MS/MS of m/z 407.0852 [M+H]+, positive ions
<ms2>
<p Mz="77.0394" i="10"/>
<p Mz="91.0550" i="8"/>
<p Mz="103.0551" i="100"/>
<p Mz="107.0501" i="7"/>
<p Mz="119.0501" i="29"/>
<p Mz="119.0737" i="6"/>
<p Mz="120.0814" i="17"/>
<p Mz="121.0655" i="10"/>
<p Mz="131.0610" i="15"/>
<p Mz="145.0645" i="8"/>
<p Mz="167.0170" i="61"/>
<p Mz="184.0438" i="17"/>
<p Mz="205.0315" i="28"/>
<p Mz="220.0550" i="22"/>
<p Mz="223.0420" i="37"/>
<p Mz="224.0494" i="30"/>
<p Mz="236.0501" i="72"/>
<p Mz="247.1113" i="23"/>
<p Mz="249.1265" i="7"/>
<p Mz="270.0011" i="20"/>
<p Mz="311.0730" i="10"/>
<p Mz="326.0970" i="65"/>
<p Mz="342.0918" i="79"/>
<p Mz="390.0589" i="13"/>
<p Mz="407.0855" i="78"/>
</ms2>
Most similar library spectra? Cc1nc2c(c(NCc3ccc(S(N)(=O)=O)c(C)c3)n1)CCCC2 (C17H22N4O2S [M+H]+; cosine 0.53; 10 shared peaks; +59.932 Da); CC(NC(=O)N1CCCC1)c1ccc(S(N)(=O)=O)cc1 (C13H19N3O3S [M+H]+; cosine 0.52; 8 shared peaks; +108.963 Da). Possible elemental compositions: C17H18N4O4S2 (+2.4 ppm), C10H12F6N8OS (+5.0 ppm), C14H17Cl2F5N4 (+7.1 ppm), C17H21F2O5PS (-8.9 ppm); 246 CHNOPSFCl formulas within 10 ppm. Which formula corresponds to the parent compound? C17H18N4O4S2. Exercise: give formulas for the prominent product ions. 326.0970 C17H16N3O2S+; 236.0501 C10H10N3O2S+; 103.0551 C8H7+. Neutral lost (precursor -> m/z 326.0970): H3NO2S. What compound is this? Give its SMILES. CS(=O)(=O)c1ccc2ncnc(NCCc3ccc(S(N)(=O)=O)cc3)c2c1. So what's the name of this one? 4-{2-[(6-methanesulfonylquinazolin-4-yl)amino]ethyl}benzene-1-sulfonamide. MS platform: Bruker timsTOF Pro 2. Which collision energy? 40 eV. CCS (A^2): 188.0.
